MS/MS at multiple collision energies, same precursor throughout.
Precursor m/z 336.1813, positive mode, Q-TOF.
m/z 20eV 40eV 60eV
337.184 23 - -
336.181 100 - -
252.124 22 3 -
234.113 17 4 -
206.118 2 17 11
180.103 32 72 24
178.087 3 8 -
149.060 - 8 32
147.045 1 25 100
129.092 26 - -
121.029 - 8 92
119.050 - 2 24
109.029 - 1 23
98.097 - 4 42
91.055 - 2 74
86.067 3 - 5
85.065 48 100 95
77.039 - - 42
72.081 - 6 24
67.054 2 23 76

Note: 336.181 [C18H26NO5+] is the top peak at low CE, replaced by 147.045 [C9H7O2+] once the energy is high.
{"adduct": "[M+H]+", "fragments": "252.124 C13H18NO4+; 234.113 C13H16NO3+; 206.118 C12H16NO2+; 180.103 C10H14NO2+; 149.060 C9H9O2+; 147.045 C9H7O2+; 129.092 C7H13O2+; 121.029 C7H5O2+", "formula": "C18H25NO5", "smiles": "CC(OCC1CCCO1)C(=O)N(C)CC1COc2ccccc2O1"}
